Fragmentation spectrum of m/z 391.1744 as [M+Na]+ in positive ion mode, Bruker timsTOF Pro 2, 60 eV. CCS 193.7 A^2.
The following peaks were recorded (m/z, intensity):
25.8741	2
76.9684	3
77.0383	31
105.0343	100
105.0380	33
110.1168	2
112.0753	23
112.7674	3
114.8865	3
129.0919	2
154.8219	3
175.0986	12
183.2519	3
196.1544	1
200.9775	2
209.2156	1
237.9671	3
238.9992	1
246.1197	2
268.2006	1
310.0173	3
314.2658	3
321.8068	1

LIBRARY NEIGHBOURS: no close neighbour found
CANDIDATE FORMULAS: C20H24N4O3 (+0.9 ppm), C15H27F3N4OS (-1.6 ppm), C20H32O2S2 (+2.2 ppm), C17H25F5N2O (-9.6 ppm); 58 CHNOPSFCl formulas within 10 ppm
FORMULA: C20H24N4O3
DIAGNOSTIC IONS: 105.0343 = benzoyl, 77.0383 = phenyl
GROUPS: amide, benzene ring, morpholine, pyrazole
SMILES: CCn1cc(C2CN(C(=O)c3ccc(C(=O)NC4CC4)cc3)CCO2)cn1
NAME: N-cyclopropyl-4-[2-(1-ethyl-1H-pyrazol-4-yl)morpholine-4-carbonyl]benzamide
